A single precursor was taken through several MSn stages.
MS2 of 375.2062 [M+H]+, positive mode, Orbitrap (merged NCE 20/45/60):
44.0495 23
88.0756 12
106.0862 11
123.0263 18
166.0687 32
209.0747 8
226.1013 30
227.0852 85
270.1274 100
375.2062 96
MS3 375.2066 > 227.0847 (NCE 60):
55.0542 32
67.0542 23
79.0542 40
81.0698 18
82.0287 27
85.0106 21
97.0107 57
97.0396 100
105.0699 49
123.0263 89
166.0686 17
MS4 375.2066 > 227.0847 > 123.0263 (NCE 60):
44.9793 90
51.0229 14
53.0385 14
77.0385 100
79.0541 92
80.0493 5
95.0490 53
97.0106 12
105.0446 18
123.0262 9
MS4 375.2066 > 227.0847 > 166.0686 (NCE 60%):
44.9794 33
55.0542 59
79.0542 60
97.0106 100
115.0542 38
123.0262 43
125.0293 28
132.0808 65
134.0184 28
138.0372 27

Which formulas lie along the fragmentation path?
C16H31N4O4S+ -(C6H16N2O2)-> C10H15N2O2S+ -(C3H8N2O2)-> C7H7S+
C16H31N4O4S+ -(C6H16N2O2)-> C10H15N2O2S+ -(CH3NO2)-> C9H12NS+
Formula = C16H30N4O4S
Smiles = NCCOCCOCCNC(=O)CCCCC1SCC2NC(=O)NC21
